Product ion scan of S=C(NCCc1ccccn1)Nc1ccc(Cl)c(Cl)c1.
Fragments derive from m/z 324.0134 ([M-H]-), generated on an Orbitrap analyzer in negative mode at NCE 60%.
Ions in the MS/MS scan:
57.975 58 CNS-
159.973 100 C6H4Cl2N-
184.968 100
